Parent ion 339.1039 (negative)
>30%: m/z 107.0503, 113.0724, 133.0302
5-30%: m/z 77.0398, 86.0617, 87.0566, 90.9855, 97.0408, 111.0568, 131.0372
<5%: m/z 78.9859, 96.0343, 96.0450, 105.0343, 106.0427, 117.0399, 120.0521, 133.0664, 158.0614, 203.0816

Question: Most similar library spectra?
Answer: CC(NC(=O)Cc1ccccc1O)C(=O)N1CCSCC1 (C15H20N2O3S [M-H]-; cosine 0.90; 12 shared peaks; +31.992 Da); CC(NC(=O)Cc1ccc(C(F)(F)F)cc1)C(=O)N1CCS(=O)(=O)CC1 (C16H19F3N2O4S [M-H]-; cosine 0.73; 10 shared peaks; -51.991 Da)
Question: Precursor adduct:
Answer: [M-H]-
Question: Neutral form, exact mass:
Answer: 340.1093
Question: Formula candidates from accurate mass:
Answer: C12H21FN2O6S (+2.2 ppm), C11H11F3N10 (-2.5 ppm), C14H18FN4O3P (+3.3 ppm), C21H13FN4 (-3.7 ppm), C15H20N2O5S (+5.5 ppm); 82 CHNOPSFCl formulas within 10 ppm
Question: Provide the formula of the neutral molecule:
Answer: C15H20N2O5S
Question: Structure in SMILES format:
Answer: CC(NC(=O)Cc1ccccc1O)C(=O)N1CCS(=O)(=O)CC1
Question: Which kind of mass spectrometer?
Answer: Bruker timsTOF Pro 2
Question: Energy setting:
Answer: 60 eV
Question: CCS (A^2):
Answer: 170.9
